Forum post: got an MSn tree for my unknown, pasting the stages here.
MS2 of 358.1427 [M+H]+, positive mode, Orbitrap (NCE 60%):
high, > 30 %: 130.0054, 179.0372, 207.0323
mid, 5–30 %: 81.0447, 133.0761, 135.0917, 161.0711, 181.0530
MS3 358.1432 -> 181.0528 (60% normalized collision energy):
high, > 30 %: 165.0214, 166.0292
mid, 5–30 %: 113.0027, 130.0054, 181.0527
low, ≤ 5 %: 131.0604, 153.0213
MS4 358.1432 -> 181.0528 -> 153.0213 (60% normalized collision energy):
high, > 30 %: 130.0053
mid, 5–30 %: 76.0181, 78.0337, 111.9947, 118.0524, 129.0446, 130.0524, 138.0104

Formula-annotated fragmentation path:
C18H21ClN5O+ -(C9H11N3O)-> C9H10ClN2+ -(C2H4)-> C7H6ClN2+
FORMULA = C18H20ClN5O
NAME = 1-{6-chloro-2-ethylimidazo[1,2-a]pyridine-3-carbonyl}-3-(1H-pyrazol-5-yl)piperidine
SMILES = CCc1nc2ccc(Cl)cn2c1C(=O)N1CCCC(c2ccn[nH]2)C1
